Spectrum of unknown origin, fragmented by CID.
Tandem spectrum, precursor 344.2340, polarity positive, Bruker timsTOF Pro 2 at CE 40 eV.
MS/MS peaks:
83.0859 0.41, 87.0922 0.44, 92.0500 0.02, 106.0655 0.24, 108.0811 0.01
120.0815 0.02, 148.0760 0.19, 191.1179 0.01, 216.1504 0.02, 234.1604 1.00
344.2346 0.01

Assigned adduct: [M+H]+. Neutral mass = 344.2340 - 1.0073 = 343.2267 Da.
Elemental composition C20H29N3O2 (+2.2 ppm, RDBE 8), picked from 21 formulas within 10 ppm.
The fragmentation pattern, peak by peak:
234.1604 C13H20N3O+, loss of C7H10O
148.0760 C9H10NO+, loss of C11H20N2O
106.0655 C7H8N+, loss of C13H22N2O2
87.0922 C4H11N2+, loss of C16H19NO2
83.0859 C6H11+, loss of C14H19N3O2
These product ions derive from n1cccc(C(C)CC(=O)N2CCN(C(=O)C3CCCCC3)CC2)c1, molecular formula C20H29N3O2.
